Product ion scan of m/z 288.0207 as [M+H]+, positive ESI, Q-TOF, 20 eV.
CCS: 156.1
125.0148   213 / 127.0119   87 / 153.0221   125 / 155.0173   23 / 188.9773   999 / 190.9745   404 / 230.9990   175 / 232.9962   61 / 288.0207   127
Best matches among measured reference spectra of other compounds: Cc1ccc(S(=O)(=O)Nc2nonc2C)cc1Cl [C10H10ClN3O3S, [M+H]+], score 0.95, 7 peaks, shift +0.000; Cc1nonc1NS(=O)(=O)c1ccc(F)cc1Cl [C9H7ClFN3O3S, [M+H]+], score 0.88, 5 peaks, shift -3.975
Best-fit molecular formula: C10H10ClN3O3S
Assign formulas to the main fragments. 188.9773 C7H6ClO2S+; 125.0148 C7H6Cl+
Signature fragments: 125.0148 = chlorobenzyl
Contained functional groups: sulfonamide; benzene ring; aryl chloride
Write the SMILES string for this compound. Cc1ccc(Cl)c(S(=O)(=O)Nc2nonc2C)c1
